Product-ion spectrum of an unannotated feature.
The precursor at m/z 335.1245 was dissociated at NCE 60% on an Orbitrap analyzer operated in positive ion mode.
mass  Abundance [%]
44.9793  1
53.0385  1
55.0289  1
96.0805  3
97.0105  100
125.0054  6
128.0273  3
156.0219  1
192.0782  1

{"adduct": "[M+H]+", "formula": "C17H22N2OS2", "smiles": "Cc1csc(C(=O)NCC2CCN(Cc3ccsc3)CC2)c1"}
